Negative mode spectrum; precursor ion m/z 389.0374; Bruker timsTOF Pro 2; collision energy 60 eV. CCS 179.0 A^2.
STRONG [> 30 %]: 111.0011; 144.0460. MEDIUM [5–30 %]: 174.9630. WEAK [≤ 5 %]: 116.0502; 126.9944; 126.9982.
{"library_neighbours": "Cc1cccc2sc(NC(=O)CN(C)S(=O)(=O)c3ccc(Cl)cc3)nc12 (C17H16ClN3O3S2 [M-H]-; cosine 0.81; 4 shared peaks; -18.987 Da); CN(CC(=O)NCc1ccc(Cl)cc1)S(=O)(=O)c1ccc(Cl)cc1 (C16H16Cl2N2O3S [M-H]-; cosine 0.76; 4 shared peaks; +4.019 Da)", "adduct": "[M-H]-", "candidate_formulas": "C18H15ClN2O4S (+1.5 ppm), C22H9F3N2S (+2.1 ppm), C21H14ClF3S (-2.6 ppm), C21H11ClF4O (+3.1 ppm); 230 CHNOPSFCl formulas within 10 ppm", "formula": "C18H15ClN2O4S", "smiles": "O=C(NCCS(=O)(=O)c1ccc(Cl)cc1)c1cc2ccccc2c(=O)[nH]1", "name": "N-[2-(4-chlorobenzenesulfonyl)ethyl]-1-oxo-1,2-dihydroisoquinoline-3-carboxamide"}
